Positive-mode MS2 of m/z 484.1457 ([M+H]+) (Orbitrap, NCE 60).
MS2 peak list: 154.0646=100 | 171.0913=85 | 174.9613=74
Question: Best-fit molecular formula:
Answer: C25H26ClN3O3S
Question: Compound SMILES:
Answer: O=C(CN(C1CCCCC1)S(=O)(=O)c1ccc(Cl)cc1)NN=Cc1cccc2ccccc12
